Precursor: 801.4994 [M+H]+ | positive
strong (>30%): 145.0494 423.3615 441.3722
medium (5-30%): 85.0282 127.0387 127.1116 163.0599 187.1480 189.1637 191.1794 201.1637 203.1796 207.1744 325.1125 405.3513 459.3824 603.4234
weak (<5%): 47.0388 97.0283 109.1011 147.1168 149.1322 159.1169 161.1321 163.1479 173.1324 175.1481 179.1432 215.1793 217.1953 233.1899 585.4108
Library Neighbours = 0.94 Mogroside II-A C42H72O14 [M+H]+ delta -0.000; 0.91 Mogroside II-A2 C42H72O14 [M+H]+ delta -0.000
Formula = C42H72O14
Fragments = 459.3824 C30H51O3+; 441.3722 C30H49O2+; 423.3615 C30H47O+; 405.3513 C30H45+; 207.1744 C14H23O+; 163.0599 C6H11O5+; 145.0494 C6H9O4+; 85.0282 C4H5O2+
Class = Lipids and lipid-like molecules / Steroids and steroid derivatives
Groups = alcohol, glycoside, steroid-type tetracycle
Name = Mogroside IIA1
Smiles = CC(CCC(OC1OC(COC2OC(CO)C(O)C(O)C2O)C(O)C(O)C1O)C(C)(C)O)C1CCC2(C)C3CC=C4C(CCC(O)C4(C)C)C3(C)C(O)CC12C
Instrument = Orbitrap ID-X
Collision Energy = NCE 20
